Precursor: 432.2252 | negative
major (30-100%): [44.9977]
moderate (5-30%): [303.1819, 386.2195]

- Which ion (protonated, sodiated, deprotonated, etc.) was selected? [M+HCOO]-
- What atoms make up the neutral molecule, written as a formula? C20H29N5O3
- Resolved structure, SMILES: Cn1cncc1C1C(C(=O)N2CCCC(CC(N)=O)C2)CCC(=O)N1C1CC1
- Which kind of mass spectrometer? Orbitrap ID-X
- Collision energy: 20% (normalized)
